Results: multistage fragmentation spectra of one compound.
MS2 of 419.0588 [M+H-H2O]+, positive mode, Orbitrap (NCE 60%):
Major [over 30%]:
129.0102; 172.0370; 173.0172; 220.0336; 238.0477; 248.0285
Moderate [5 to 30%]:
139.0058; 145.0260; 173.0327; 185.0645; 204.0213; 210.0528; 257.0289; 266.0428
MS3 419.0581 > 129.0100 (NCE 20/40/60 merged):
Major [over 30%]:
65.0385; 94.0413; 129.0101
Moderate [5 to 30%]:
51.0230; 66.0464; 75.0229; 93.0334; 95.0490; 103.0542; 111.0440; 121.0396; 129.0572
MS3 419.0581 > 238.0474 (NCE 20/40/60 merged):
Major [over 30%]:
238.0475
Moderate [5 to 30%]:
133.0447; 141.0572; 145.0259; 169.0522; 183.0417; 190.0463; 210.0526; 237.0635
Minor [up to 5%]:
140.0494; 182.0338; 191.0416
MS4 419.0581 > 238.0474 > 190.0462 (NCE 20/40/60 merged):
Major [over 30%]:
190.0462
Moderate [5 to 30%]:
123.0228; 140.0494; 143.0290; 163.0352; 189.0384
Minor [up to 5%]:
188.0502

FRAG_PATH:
C19H12BClF3N2O3+ -(C7H5BClNO2)-> C12H7F3NO+ -(CHFO)-> C11H6F2N+
MolecularFormula: C19H13BClF3N2O4. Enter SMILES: O=C(Nc1ccc(Cl)cc1B(O)O)c1ccc(Oc2ccc(C(F)(F)F)cc2)nc1. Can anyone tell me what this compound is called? HSL-IN-1.
